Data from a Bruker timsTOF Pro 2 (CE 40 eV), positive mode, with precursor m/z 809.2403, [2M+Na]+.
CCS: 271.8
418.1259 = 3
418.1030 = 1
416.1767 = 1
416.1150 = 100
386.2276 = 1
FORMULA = C20H19N5O2S
FRAGMENTS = 416.1150 C20H19N5NaO2S+
